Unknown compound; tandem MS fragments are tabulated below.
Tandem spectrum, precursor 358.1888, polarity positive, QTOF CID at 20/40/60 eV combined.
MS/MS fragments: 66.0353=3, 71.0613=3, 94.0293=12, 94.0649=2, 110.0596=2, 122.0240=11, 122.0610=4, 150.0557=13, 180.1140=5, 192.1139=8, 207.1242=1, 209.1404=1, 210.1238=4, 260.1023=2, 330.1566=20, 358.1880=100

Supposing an [M+H]+ ion, M works out to 358.1888 - 1.0073 = 357.1815 Da.
Candidates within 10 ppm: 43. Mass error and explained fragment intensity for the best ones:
C16H28N3O4P -0.6 ppm, 98%
C15H24FN5O4 +0.8 ppm, 98%
C18H23N5O3 +4.0 ppm, 100%
C13H24ClN9O +6.4 ppm, 100%
C12H24N9O2P +6.9 ppm, 100%
Rather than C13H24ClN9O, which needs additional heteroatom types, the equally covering C18H23N5O3 is selected (+4.0 ppm, RDBE 10).
Formulas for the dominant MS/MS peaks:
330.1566 C16H20N5O3+, loss of ethylene (C2H4)
192.1139 C10H14N3O+, loss of C8H10N2O2
180.1140 C9H14N3O+, loss of C9H10N2O2
150.0557 C8H8NO2+, loss of C10H16N4O
122.0610 C7H8NO+, loss of C11H16N4O2
122.0240 C6H4NO2+, loss of C12H20N4O
94.0293 C5H4NO+, loss of C13H20N4O2
In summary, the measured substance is CCOc1cc(C(=O)N2CCC(c3cc(O)nc(N(C)C)n3)C2)ccn1, of composition C18H23N5O3.
